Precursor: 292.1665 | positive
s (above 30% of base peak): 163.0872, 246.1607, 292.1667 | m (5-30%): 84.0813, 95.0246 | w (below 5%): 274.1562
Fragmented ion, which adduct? [M+H]+
Determine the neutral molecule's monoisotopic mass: 291.1583
Which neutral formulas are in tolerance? C8H21N9OS (+0.8 ppm), C15H21N3O3 (+3.2 ppm), C10H22ClN7O (+6.1 ppm), C10H19F2N7O (-9.2 ppm); 15 CHNOPSFCl formulas within 10 ppm
Write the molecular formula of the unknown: C15H21N3O3
Exercise: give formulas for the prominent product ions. 246.1607 C14H20N3O+; 163.0872 C9H11N2O+; 84.0813 C5H10N+
What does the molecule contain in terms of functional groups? carboxylic acid, amide, piperidine, pyrazole
What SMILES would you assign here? O=C(O)C1CCCCN1C(=O)c1ccn(C2CCCC2)n1
MS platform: Bruker timsTOF Pro 2
Which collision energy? 20 eV
CCS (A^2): 168.5
